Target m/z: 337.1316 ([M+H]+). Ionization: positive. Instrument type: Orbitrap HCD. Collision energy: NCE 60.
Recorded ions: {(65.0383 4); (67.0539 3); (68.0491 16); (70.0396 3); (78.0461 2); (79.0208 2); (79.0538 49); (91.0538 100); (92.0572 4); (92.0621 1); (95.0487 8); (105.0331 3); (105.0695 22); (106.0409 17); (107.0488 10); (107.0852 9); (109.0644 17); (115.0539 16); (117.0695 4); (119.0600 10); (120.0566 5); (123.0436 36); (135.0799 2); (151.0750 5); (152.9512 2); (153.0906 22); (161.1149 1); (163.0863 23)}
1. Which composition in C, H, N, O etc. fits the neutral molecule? C15H20N4O3S
2. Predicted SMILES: c1c(S(=O)(=O)N2CCC(n3nccn3)C2)ccc(OCC)c1C
